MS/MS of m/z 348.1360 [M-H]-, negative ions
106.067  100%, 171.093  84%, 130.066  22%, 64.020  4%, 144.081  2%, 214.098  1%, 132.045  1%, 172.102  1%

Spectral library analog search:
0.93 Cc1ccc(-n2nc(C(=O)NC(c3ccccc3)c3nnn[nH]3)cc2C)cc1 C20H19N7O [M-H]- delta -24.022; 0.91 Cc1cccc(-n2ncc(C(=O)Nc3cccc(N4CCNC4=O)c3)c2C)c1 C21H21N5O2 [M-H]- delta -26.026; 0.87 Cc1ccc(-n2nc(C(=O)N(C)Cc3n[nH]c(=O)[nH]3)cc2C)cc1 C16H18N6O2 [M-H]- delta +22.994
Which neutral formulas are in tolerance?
C14H25Cl2N5O (-1.0 ppm), C20H19N3O3 (+1.8 ppm), C10H17F2N9O3 (+3.0 ppm), C11H26Cl2FN5O2 (-4.2 ppm); 65 CHNOPSFCl formulas within 10 ppm
From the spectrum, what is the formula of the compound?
C20H19N3O3
Substructure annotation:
carboxylic acid, amide, benzene ring, pyrazole
Suggested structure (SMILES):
Cc1cccc(-n2ncc(C(=O)Nc3cccc(C(=O)O)c3C)c2C)c1
Instrument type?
Bruker timsTOF Pro 2
Collision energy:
40 eV
CCS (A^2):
186.3
